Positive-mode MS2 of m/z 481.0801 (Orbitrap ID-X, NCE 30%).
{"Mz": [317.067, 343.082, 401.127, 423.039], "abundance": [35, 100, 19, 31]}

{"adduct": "[M+H]+", "formula": "C21H20O11S", "class": "Benzopyrans / 1-benzopyrans", "smiles": "COc1c2c(c(O)c3c(=O)c4c(OC)c(OS(=O)(=O)O)ccc4oc13)C1CCCC(C)(O2)O1"}
